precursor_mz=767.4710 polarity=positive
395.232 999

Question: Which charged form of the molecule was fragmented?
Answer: [2M+Na]+
Question: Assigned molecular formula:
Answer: C22H32N2O3
Question: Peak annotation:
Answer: 395.232 C22H32N2NaO3+
Question: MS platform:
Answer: Bruker timsTOF Pro 2
Question: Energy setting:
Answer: 20 eV
Question: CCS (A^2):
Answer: 290.9
